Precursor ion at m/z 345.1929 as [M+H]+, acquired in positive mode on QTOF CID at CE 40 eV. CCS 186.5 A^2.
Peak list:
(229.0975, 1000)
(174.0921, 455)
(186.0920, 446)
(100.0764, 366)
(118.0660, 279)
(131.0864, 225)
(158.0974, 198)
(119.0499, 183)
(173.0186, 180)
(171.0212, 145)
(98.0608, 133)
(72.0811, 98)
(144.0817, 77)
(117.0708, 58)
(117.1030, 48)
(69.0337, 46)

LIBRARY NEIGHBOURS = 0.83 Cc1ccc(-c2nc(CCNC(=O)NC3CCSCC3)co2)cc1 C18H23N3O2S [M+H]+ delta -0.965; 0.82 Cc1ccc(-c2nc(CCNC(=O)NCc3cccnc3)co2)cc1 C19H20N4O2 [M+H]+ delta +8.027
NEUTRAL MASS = 344.1848
FORMULA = C18H24N4O3
SMILES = Cc1ccc(-c2nc(CCNC(=O)NCC(C)(C)C(N)=O)co2)cc1
NAME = 2,2-dimethyl-3-[({2-[2-(4-methylphenyl)-1,3-oxazol-4-yl]ethyl}carbamoyl)amino]propanamide
